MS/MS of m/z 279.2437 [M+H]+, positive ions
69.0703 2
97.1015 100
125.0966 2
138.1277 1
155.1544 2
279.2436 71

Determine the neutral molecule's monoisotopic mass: 278.2358
Which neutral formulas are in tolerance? C14H31FN2O2 (-1.9 ppm), C17H30N2O (+2.2 ppm), C10H27FN8 (+7.7 ppm)
Formula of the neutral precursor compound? C17H30N2O
Interpreted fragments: 97.1015 C7H13+
In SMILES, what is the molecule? C(C)C1(C(=O)N2CCC(C3CCNC3)CC2)CCCC1
Which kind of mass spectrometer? Bruker timsTOF Pro 2
Which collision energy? 20/40/60 eV combined
CCS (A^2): 167.1
